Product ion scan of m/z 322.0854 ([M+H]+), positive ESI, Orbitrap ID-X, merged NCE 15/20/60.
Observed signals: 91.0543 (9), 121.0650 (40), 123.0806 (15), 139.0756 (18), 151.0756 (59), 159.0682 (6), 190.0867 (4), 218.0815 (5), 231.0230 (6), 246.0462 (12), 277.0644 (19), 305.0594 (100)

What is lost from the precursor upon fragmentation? H3N (ammonia) to 305.0594; CH3NO (formamide (or NH3 + CO)) to 277.0644. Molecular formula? C14H15N3O4S. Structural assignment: COc1ccc(OC)c(-c2cc(=O)[nH]c(=S)n2CC(N)=O)c1.
